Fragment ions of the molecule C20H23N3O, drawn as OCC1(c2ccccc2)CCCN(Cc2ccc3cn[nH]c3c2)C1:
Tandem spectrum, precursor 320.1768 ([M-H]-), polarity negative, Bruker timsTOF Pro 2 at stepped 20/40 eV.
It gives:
# s (above 30% of base peak)
290.1656 [C19H20N3-]
# m (5-30%)
130.0540 [C8H6N2-] 157.0658 [C11H9O-]
CCS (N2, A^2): 184.8
